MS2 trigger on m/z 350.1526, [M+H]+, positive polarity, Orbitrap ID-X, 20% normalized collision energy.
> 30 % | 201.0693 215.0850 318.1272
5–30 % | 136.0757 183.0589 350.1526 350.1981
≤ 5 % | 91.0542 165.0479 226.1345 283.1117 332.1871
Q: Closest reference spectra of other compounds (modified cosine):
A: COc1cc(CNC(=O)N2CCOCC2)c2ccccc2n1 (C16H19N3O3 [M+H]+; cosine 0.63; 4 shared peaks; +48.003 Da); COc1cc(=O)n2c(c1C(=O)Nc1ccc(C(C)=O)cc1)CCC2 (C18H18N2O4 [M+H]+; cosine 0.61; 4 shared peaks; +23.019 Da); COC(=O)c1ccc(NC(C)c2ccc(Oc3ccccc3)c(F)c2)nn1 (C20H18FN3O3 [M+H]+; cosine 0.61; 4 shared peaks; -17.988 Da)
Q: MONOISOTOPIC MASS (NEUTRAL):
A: 349.1460
Q: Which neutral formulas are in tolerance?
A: C11H24N7O2PS (+1.0 ppm), C14H21F2N3O5 (+1.1 ppm), C17H23N3O3S (-2.0 ppm), C11H22F3N3O6 (-2.1 ppm), C17H26ClF2NS (+3.1 ppm); 32 CHNOPSFCl formulas within 5 ppm
Q: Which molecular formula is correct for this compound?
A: C17H23N3O3S
Q: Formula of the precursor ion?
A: C17H24N3O3S+
Q: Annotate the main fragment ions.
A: 318.1272 C16H20N3O2S+, 215.0850 C9H15N2O2S+, 201.0693 C8H13N2O2S+
Q: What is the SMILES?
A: COC(=O)c1nc(NC(=O)CCCn2cccc2)sc1CC(C)C
